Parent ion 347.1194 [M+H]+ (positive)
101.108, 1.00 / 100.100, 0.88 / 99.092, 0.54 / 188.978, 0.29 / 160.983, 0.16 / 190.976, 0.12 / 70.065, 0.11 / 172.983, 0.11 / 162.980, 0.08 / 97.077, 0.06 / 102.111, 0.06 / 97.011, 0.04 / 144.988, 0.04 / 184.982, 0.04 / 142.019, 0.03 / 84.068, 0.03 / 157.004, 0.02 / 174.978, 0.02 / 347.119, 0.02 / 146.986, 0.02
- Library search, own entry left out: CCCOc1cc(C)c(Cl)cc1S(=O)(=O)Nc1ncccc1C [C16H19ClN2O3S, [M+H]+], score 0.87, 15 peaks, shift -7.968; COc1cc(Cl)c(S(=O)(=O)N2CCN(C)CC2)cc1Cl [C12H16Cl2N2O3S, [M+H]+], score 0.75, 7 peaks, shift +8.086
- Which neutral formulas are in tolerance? C15H23ClN2O3S (+1.0 ppm), C14H23N2O4PS (+1.5 ppm), C10H19N8O2PS (+9.2 ppm); 88 CHNOPSFCl formulas within 10 ppm
- What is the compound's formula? C15H23ClN2O3S
- What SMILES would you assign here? CCCOc1cc(C)c(Cl)cc1S(=O)(=O)N1CCN(C)CC1
- Instrument: Bruker timsTOF Pro 2
- CE: 40 eV
- CCS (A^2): 181.0
